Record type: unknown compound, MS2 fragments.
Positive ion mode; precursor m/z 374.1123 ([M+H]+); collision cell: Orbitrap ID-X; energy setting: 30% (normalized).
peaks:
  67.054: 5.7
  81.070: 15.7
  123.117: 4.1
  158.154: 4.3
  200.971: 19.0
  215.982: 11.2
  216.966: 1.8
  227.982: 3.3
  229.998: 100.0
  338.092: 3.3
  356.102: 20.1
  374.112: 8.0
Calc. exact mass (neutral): 373.1053
Calculated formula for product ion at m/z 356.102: C17H24BrFNO+
Give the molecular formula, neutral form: C17H25BrFNO2
Detected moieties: alcohol; secondary amine; benzene ring; aryl fluoride; aryl bromide
Output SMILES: OCC(CNCC(O)c1ccc(F)c(Br)c1)CC1CCCC1
